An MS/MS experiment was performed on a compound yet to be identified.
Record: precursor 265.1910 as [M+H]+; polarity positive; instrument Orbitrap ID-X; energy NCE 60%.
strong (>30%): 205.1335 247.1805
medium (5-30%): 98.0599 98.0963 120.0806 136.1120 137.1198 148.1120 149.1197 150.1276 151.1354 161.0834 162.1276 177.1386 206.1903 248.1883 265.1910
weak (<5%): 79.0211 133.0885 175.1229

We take [M+H]+, so the intact neutral weighs 265.1910 - 1.0073 = 264.1837 Da.
Neutral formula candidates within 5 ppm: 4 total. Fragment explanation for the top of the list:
C15H24N2O2 -0.2 ppm, 98%
C8H24N8S -2.8 ppm, 5%
C10H25ClN6 +3.0 ppm, 19%
C12H25FN2O3 -4.5 ppm, 5%
m/z 247.1805: C15H23N2O+ (C15H24N2O2); unassigned (C10H25ClN6).
On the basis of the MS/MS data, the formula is C15H24N2O2 (-0.2 ppm; 5 rings and double bonds).
Main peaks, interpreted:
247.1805 C15H23N2O+, loss of water (H2O)
205.1335 C12H17N2O+, loss of C3H8O
177.1386 C11H17N2+, loss of C4H8O2
150.1276 C10H16N+, loss of C5H9NO2
137.1198 C9H15N+, loss of C6H10NO2
136.1120 C9H14N+, loss of C6H11NO2
98.0963 C6H12N+, loss of C9H13NO2
Annotated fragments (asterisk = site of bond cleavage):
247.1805 *[N+]12CCCC3CN4C(=O)CCCC4C(CCC1)C32
Where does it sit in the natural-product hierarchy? Alkaloids; Lysine alkaloids; Quinolizidine alkaloids
The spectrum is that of Oxysophoridine, C15H24N2O2, SMILES O=C1CCCC2C3CCC[N+]4([O-])CCCC(CN12)C34.
